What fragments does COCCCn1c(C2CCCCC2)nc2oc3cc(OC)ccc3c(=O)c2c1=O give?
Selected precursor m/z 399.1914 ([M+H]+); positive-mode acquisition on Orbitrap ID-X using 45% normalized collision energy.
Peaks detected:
```text
327.134/100 C18H19N2O4+
45.033/62 C2H5O+
73.064/60 C4H9O+
367.165/19 C21H23N2O4+
341.150/19 C19H21N2O4+
399.192/18 C22H27N2O5+
```
